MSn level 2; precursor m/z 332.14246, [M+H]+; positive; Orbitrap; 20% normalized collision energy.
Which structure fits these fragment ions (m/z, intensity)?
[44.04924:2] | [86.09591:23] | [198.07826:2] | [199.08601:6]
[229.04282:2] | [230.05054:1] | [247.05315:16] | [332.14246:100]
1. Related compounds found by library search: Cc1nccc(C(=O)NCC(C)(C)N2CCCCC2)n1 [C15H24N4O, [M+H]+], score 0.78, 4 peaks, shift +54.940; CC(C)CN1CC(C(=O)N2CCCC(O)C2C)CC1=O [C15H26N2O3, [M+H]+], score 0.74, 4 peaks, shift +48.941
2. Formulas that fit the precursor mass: C17H21N3O2S (-0.8 ppm), C17H18F5N (-2.3 ppm), C12H24F3N3S2 (-3.6 ppm), C18H22NO3P (+4.4 ppm); 25 CHNOPSFCl formulas within 5 ppm
3. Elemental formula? C17H21N3O2S
4. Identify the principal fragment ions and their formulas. 247.05315 C12H11N2O2S+; 86.09591 C5H12N+
5. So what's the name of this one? 2-BUTYL-4-(4-METHYLPHENYL)-3,4-DIHYDRO-2H-PYRIDO[2,3-E][1,2,4]THIADIAZINE 1,1-DIOXIDE
6. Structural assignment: CCCCN1CN(c2ccc(C)cc2)c2ncccc2S1(=O)=O
